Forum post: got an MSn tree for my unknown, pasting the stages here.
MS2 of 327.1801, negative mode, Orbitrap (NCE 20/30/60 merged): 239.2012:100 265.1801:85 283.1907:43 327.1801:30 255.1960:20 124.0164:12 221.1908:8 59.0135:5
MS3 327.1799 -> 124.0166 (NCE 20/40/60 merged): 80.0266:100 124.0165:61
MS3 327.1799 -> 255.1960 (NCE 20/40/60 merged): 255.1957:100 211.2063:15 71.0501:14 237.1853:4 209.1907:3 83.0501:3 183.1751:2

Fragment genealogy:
C17H27O6- -(C11H23O3)-> C6H4O3-
C17H27O6- -(C2O3)-> C15H27O3-
Question: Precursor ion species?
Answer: [M-H]-
Question: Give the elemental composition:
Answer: C17H28O6
Question: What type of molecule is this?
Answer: Tricarboxylic acids and derivatives
Question: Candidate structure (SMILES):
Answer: CCCCCCCCCCC(C(=O)O)C1(C(=O)O)CCC(=O)O1
Question: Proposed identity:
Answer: Spiculisporic acid
